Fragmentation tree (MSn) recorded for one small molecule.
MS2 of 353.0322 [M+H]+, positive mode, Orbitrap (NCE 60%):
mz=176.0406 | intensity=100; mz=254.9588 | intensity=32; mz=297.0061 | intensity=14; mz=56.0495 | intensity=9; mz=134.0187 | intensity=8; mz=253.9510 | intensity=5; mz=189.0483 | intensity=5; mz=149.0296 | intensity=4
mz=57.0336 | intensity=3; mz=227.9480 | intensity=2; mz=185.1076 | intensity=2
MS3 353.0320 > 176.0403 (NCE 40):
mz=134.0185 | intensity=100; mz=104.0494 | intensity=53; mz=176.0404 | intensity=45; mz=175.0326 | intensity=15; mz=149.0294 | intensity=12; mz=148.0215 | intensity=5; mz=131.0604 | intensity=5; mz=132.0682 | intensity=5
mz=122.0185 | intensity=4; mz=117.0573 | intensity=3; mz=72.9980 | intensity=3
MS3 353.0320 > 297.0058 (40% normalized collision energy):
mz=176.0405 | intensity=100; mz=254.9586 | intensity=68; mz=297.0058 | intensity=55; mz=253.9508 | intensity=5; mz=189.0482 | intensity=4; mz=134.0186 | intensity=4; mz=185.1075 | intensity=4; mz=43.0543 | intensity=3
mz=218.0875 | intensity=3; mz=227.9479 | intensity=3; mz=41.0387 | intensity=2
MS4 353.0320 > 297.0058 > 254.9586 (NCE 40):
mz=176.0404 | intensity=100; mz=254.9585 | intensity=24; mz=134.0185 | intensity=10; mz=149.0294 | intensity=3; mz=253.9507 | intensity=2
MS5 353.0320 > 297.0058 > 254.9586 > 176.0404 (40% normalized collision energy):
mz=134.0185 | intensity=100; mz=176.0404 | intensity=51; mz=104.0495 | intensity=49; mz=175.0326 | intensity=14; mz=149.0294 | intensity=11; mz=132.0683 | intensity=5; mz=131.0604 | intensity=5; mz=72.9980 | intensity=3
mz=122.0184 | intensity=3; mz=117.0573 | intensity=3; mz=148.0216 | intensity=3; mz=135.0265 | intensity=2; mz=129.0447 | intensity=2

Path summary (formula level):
C15H18BrN2OS+ -(C3H4O)-> C12H14BrN2S+ -(C3H6)-> C9H8BrN2S+
formula	C15H17BrN2OS
smiles	CCCN(C(=O)CC)c1nc(-c2cccc(Br)c2)cs1
name	N-[4-(3-bromophenyl)-1,3-thiazol-2-yl]-N-propylpropanamide
